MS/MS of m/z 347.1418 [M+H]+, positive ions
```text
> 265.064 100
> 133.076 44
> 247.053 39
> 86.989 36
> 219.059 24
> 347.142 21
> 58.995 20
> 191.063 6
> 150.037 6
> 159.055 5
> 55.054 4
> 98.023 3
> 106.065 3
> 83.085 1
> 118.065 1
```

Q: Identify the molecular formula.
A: C18H22N2O3S
Q: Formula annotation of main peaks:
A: 265.064 C12H13N2O3S+; 247.053 C12H11N2O2S+; 219.059 C11H11N2OS+; 133.076 C8H9N2+; 86.989 C3H3OS+
Q: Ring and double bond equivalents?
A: 9
Q: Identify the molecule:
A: 2-[3-cyclohexyl-2-(4-methylphenyl)imino-4-oxo-1,3-thiazolidin-5-yl]acetic acid
Q: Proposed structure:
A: Cc1ccc(N=C2SC(CC(=O)O)C(=O)N2C2CCCCC2)cc1
Q: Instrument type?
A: Orbitrap ID-X
Q: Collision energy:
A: merged NCE 20/30/60
